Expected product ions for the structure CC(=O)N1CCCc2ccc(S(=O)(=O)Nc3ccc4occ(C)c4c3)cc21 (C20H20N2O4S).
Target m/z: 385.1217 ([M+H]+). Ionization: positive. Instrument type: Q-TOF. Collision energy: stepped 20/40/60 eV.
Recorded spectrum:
mass_to_charge <- c(91.055, 118.065, 146.061, 147.068, 162.055, 163.062, 321.160)
abundance <- c(2, 5, 23, 100, 4, 2, 3)
annotation <- c("C7H7+", "C8H8N+", "C9H8NO+", "C9H9NO+", NA, NA, NA)
Collision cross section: 190.0
